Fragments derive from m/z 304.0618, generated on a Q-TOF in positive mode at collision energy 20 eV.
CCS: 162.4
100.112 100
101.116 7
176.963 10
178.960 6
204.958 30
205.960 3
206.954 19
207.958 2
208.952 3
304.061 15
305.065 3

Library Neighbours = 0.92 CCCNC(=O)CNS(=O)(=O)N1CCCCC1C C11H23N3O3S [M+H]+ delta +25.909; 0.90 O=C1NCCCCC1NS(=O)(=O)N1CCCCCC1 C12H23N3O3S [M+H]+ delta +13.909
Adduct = [M+H]+
Candidate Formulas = C12H15Cl2N3O2 (+1.3 ppm), C10H11ClFN5O3 (+3.6 ppm), C10H10F5NO4 (+5.0 ppm), C10H19ClFNO2S2 (+5.1 ppm), C10H13N3O6S (+6.7 ppm); 57 CHNOPSFCl formulas within 10 ppm
Formula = C12H15Cl2N3O2
Fragments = 204.958 C6H3Cl2N2O2+; 176.963 C5H3Cl2N2O+; 100.112 C6H14N+
Rdbe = 6
Smiles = C1CCCCCN1C(=O)Cn1ncc(Cl)c(Cl)c1=O
Name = 2-[2-(azepan-1-yl)-2-oxoethyl]-4,5-dichloro-2,3-dihydropyridazin-3-one
